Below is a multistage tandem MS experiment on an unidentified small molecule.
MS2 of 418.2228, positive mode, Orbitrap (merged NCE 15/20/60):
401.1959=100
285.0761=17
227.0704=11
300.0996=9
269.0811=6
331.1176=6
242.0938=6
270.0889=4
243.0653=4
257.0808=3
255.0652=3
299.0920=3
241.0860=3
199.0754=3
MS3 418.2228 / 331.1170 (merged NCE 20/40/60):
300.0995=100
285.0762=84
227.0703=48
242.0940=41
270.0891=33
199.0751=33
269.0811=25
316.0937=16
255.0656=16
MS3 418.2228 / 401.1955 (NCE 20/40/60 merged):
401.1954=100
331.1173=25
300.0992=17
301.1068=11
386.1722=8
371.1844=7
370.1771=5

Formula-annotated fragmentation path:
C23H32NO6+, minus C5H13N gives C18H19O6+
C23H32NO6+, minus H3N gives C23H29O6+
Fragmented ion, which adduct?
[M+NH4]+
Neutral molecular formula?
C23H28O6
Top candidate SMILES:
COc1cc2c(c(OC)c1OC)-c1c(cc3c(c1OC)OCO3)CC(C)C(C)C2
Exam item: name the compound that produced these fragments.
Schisandrin B
